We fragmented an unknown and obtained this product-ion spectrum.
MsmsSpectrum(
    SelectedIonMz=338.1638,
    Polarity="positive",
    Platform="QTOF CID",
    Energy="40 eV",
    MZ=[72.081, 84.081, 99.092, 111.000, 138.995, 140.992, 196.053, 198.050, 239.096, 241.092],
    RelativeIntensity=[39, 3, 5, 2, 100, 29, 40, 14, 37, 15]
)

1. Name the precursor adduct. [M+H]+
2. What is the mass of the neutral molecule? 337.1557
3. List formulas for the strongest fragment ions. 196.053 C10H11ClNO+, 138.995 C7H4ClO+, 72.081 C4H10N+
4. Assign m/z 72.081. C4H10N+
5. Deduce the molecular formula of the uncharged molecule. C17H24ClN3O2
6. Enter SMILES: CC(C)C(N)C(=O)N1CCCN(C(=O)c2ccccc2Cl)CC1
